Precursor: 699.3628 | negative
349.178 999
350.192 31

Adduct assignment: [2M-H]-. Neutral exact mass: 350.1855. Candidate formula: C19H22N6O. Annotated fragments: 349.178 C19H21N6O-. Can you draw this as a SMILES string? Cn1cnc2cc(C(=O)N3CCCC(c4n[nH]c(C5CC5)n4)C3)ccc21. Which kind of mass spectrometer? Bruker timsTOF Pro 2. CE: 60 eV. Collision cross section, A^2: 259.4.
